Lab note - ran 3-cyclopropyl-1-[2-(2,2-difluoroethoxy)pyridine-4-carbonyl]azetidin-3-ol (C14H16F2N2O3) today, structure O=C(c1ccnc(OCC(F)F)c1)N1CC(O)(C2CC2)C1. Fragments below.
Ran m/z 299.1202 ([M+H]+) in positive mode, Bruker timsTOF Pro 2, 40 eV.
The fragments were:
mz,intensity
131.0308,12
133.0400,11
139.0433,12
151.0510,18
158.0420,40
159.0495,87
186.0370,36
215.0633,100
